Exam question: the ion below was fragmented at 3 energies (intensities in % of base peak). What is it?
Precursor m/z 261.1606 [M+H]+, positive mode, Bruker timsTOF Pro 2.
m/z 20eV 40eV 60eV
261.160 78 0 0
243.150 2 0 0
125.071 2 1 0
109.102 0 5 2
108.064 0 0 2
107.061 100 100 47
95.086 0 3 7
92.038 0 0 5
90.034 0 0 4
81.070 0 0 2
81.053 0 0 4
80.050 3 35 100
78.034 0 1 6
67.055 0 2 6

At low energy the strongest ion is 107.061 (C6H7N2+), but at high energy 80.050 (C5H6N+) outgrows it.
fragments	107.061 C6H7N2+, 80.050 C5H6N+
formula	C15H20N2O2
smiles	O=C(CC1CC2CCC1C2)Nc1ncccc1CO
